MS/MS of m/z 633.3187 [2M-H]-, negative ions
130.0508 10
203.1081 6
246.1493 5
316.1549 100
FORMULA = C18H23NO4
SMILES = O=C(O)C1CN(C(=O)C2CCC(c3ccccc3)CC2)CCO1
NAME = 4-(4-phenylcyclohexanecarbonyl)morpholine-2-carboxylic acid
INSTRUMENT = Bruker timsTOF Pro 2
COLLISION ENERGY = 60 eV
CCS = 250.3
